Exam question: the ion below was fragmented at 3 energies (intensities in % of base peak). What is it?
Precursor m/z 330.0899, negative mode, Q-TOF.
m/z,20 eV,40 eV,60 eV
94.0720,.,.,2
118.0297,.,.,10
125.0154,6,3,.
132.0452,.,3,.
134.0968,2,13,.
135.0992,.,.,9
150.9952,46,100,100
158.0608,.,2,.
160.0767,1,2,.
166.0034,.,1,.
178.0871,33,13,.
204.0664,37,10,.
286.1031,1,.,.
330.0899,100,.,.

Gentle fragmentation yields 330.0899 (C18H17ClNO3-) as the main ion, while stronger fragmentation makes 150.9952 (C8H4ClO-) the main ion.
Precursor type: [M-H]-
Interpreted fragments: 204.0664 C11H10NO3-; 178.0871 C10H12NO2-; 150.9952 C8H4ClO-; 134.0968 C9H12N-
Suggest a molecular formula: C18H18ClNO3
Annotation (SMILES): CC(Cc1ccc(NC(=O)Cc2ccc(Cl)cc2)cc1)C(=O)O
